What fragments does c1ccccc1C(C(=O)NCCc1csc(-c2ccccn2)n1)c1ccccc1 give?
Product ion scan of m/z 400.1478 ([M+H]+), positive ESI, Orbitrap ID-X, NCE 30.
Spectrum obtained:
167.085 72
177.048 8
189.048 67
206.075 100
400.148 10
